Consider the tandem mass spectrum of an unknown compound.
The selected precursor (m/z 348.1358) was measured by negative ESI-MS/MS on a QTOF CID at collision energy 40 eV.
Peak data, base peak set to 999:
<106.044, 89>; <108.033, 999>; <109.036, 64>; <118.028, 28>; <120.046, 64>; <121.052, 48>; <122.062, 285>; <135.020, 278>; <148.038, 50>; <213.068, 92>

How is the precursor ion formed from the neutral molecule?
[M-H]-
From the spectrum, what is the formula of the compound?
C20H19N3O3
functional_groups:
phenol; urea; benzene ring; pyridine
Name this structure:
1-[6-(benzyloxy)pyridin-3-yl]-3-[(3-hydroxyphenyl)methyl]urea
Which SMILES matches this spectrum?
C(=O)(NCc1cccc(O)c1)Nc1ccc(OCc2ccccc2)nc1
